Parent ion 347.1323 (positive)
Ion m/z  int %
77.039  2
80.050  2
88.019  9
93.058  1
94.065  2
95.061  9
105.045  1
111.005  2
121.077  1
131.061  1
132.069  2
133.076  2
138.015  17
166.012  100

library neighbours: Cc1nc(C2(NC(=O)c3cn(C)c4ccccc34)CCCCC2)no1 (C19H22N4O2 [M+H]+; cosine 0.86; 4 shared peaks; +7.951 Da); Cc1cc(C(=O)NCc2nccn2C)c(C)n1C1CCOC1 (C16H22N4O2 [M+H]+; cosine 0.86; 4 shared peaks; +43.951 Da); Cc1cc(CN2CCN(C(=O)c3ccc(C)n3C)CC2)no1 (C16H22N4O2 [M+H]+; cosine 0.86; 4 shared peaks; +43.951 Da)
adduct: [M+H]+
formula: C17H16F2N4O2
fragments: 138.015 C7H2F2N+; 95.061 C5H7N2+
smiles: C1(c2cnn(C)c2)CN(C(=O)c2c(F)cc(C#N)cc2F)CC1CO
instrument: Bruker timsTOF Pro 2
collision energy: 60 eV
ccs: 185.6
